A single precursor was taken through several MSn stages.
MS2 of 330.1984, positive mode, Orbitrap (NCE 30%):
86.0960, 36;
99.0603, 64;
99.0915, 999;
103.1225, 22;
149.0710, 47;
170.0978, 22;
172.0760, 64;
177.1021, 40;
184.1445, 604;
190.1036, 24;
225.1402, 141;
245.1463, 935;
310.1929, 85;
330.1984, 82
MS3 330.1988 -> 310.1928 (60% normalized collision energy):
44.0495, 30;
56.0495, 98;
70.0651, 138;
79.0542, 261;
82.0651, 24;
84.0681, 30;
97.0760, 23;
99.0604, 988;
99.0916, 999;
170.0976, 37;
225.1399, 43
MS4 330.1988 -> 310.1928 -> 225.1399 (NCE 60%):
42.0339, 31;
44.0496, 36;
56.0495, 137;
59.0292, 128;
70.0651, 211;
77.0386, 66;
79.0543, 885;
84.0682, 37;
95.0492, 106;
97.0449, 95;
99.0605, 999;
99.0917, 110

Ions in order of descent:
C16H26F2N3O2+ -(FH)-> C16H25FN3O2+ -(C4H7NO)-> C12H18FN2O+
{"adduct": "[M+H]+", "formula": "C16H25F2N3O2", "smiles": "C1(F)(F)CCCC(C(=O)N2CCN(CC(=O)NC3CC3)CC2)C1"}
